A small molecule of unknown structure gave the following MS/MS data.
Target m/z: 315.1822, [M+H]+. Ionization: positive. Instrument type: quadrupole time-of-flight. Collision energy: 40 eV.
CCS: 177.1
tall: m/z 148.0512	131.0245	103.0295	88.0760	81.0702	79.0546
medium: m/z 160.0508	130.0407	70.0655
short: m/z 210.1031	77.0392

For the [M+H]+ case the neutral comes to 315.1822 - 1.0073 = 314.1749 Da.
Of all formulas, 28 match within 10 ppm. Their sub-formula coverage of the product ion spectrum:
C10H22N10S -0.1 ppm, 96%
C17H22N4O2 +2.1 ppm, 100%
C12H23ClN8 +4.8 ppm, 87%
The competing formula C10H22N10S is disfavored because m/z 210.1031, explained by C17H22N4O2 as C13H12N3+, is not a subformula ion of it.
Best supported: C17H22N4O2, mass error +2.1 ppm, RDBE 9.
The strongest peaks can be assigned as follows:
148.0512 C7H6N3O+, loss of C10H17NO
131.0245 C7H3N2O+, loss of C10H20N2O
103.0295 C6H3N2+, loss of C11H20N2O2
88.0760 C4H10NO+, loss of C13H13N3O
81.0702 C6H9+, loss of C11H14N4O2
The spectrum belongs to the C17H22N4O2 compound N#Cc1ccc(C(=O)NCC2(N3CCOCC3)CCCC2)nc1.
